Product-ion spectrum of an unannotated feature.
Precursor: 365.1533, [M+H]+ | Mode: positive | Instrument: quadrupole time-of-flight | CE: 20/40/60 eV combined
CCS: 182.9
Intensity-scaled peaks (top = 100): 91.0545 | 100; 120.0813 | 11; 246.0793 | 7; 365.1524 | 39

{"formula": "C18H24N2O4S", "name": "4-(1-benzyl-5-oxopyrrolidine-3-carbonyl)-5-methyl-1lambda6,4-thiazepane-1,1-dione", "smiles": "CC1CCS(=O)(=O)CCN1C(=O)C1CC(=O)N(Cc2ccccc2)C1"}
